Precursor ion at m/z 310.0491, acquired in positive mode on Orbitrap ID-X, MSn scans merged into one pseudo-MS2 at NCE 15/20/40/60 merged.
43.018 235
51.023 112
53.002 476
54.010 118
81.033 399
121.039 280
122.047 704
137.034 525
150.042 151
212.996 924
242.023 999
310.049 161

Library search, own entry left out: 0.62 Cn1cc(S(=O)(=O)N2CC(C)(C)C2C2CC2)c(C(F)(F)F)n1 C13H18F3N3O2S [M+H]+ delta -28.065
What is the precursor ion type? [M+H]+
Molecular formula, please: C12H11N3O5S
What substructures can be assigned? sulfonamide; furan
Name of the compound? N-[(FURAN-2-YL)METHYL]-5-(5-METHYL-1,3,4-OXADIAZOL-2-YL)FURAN-2-SULFONAMIDE
Q: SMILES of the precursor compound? o1cccc1CNS(=O)(=O)c1ccc(-c2nnc(C)o2)o1
